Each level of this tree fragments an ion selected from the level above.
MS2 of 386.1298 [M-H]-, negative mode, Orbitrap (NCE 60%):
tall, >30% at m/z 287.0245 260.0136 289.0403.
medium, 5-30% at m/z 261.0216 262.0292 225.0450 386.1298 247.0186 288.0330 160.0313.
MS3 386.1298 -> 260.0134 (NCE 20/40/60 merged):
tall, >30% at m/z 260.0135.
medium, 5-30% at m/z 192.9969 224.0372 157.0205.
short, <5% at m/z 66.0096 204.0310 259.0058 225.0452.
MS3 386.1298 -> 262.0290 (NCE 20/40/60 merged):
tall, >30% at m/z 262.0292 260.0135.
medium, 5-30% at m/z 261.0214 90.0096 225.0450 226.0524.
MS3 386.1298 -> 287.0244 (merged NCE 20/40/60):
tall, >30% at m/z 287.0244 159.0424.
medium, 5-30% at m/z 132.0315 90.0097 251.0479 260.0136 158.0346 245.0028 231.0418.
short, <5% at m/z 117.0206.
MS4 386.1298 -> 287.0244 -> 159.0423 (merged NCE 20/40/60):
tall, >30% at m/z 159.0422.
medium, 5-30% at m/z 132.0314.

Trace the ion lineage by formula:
C18H18ClFN7- -(C6H13N)-> C12H5ClFN6- -(C6H2ClF)-> C6H3N6-
Formula	C18H19ClFN7
Class	Aniline and substituted anilines
Name	Falnidamol
Smiles	CN1CCC(Nc2ncc3ncnc(Nc4ccc(F)c(Cl)c4)c3n2)CC1
